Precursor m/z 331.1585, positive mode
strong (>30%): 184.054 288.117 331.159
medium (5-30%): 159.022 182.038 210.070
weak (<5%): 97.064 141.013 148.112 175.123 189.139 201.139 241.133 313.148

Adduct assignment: [M+H]+. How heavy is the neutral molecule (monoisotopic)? 330.1514. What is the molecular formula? C17H22N4OS. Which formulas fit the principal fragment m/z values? 288.117 C15H18N3OS+; 210.070 C9H12N3OS+; 189.139 C12H17N2+; 184.054 C7H10N3OS+; 182.038 C7H8N3OS+. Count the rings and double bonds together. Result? 9. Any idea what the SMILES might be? CNc1nc(C(=O)N2CCN(c3cccc(C)c3C)CC2)cs1. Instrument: Orbitrap ID-X. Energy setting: 20% (normalized).
